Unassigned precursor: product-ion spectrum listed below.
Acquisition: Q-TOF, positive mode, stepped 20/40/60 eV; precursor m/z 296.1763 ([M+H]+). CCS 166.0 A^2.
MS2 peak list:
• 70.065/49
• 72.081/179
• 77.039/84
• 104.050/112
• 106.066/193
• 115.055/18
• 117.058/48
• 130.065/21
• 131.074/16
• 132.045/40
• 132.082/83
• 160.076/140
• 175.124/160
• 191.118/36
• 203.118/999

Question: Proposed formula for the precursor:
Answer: C18H22N3O+
Question: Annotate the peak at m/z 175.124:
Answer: C11H15N2+
Question: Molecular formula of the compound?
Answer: C18H21N3O
Question: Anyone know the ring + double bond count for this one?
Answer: 10
Question: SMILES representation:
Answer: N(C)(CCc1ccncc1)C1CCN(c2ccccc2)C1=O
Question: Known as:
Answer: 3-{methyl[2-(pyridin-4-yl)ethyl]amino}-1-phenylpyrrolidin-2-one
